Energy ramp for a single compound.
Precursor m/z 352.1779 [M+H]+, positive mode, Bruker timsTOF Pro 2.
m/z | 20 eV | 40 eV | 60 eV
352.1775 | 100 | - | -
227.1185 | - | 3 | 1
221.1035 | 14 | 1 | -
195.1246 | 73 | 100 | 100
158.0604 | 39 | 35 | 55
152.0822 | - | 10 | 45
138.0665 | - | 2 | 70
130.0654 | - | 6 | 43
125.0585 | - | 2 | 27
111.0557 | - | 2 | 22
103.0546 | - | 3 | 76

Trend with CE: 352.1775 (C19H22N5O2+) dominant early, 195.1246 (C9H15N4O+) dominant late.
Formula	C19H21N5O2
Smiles	COc1cc(N2CCN(C(=O)c3cc4ccc(C)cc4[nH]3)CC2)ncn1
